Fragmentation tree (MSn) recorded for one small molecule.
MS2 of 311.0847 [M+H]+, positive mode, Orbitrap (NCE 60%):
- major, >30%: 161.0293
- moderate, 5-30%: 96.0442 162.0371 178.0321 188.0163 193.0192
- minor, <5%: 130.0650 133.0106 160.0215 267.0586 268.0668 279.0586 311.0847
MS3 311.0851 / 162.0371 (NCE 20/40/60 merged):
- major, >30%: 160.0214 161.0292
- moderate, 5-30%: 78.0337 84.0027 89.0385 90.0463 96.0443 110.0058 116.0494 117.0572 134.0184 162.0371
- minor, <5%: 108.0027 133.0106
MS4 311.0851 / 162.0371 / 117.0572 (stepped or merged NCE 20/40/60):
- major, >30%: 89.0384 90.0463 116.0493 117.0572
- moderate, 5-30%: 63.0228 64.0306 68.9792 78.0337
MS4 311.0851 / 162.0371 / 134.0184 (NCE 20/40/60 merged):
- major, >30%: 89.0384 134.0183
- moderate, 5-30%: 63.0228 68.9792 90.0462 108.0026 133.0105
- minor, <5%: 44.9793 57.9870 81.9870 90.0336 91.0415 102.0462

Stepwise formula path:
C17H15N2O2S+, minus C8H7NO2 gives C9H8NS+, minus CHS gives C8H7N+
C17H15N2O2S+, minus C8H7NO2 gives C9H8NS+, minus CH2N gives C8H6S+
Formula: C17H14N2O2S. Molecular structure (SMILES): COc1ccc(NC(=O)c2ccc(-c3ccsc3)nc2)cc1. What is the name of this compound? N-(4-METHOXYPHENYL)-6-(THIOPHEN-3-YL)PYRIDINE-3-CARBOXAMIDE.
